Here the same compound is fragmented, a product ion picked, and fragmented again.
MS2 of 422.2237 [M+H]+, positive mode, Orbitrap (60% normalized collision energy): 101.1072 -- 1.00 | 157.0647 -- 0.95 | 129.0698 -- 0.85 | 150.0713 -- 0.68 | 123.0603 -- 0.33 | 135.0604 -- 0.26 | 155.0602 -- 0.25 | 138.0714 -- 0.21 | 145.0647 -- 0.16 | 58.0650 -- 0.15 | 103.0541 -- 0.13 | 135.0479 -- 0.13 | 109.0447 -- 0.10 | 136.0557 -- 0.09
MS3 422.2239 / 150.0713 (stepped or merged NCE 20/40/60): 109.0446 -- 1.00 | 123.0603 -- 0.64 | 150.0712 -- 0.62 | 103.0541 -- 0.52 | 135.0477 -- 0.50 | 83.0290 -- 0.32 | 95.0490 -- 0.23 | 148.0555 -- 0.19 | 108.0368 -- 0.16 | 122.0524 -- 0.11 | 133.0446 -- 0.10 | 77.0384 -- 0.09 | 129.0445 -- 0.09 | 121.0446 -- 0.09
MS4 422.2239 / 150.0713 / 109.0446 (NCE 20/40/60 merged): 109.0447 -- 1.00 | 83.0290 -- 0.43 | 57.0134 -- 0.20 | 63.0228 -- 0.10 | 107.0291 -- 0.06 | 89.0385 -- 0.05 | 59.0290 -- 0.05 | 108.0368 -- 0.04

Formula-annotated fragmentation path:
C25H29FN3O2+, minus C16H20N2O2 gives C9H9FN+, minus C2H3N gives C7H6F+
Q: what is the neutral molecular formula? C25H28FN3O2
SMILES: CN1CCN(C(CNC(=O)COc2ccc3ccccc3c2)c2ccc(F)cc2)CC1
